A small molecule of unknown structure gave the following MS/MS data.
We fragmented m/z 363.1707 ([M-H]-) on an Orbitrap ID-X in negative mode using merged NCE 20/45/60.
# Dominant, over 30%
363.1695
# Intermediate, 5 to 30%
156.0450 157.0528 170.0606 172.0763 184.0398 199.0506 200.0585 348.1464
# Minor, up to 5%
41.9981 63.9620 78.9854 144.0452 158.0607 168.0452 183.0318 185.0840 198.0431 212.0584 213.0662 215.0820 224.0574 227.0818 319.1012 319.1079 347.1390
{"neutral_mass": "364.1787", "precursor_ion": "C22H23N2O3-", "fragments": "348.1464 C21H20N2O3-, 200.0585 C11H8N2O2-, 199.0506 C11H7N2O2-, 184.0398 C11H6NO2-, 172.0763 C11H10NO-, 170.0606 C11H8NO-, 157.0528 C10H7NO-, 156.0450 C10H6NO-", "neutral_losses": "CH3 (a methyl radical) to 348.1464", "formula": "C22H24N2O3", "rdbe": "12", "groups": "amide; methoxy; benzene ring; indole", "smiles": "CCOc1ccccc1CCNC(=O)C=Cc1c[nH]c2c(OC)cccc12"}
